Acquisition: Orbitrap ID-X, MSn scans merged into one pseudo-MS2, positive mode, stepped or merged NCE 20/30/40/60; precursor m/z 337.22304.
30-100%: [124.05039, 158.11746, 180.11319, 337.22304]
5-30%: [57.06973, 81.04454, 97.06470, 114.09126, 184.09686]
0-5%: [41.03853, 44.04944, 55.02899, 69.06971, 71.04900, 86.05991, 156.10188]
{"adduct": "[M+H]+", "formula": "C17H28N4O3", "groups": "urea, morpholine, pyrazole", "smiles": "CCCCn1ncc(NC(=O)N2CCOCC2C2CCCO2)c1C"}
